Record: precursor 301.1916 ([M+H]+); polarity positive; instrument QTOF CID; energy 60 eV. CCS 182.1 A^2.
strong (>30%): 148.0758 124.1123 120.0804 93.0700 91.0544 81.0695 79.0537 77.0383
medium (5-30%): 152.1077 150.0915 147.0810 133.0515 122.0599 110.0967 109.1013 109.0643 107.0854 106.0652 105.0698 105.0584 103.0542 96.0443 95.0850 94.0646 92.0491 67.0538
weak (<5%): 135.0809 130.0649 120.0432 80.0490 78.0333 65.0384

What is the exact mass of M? 300.1838. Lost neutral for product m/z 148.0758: C9H15NO. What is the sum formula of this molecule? C18H24N2O2. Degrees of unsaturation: 8. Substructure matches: amide; secondary amine; benzene ring; piperidine; pyrrolidine. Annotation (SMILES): C1(CC(=O)Nc2ccc3c(c2)CCCO3)CC2CCC(C1)N2. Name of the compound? 2-{8-azabicyclo[3.2.1]octan-3-yl}-N-(3,4-dihydro-2H-1-benzopyran-6-yl)acetamide.
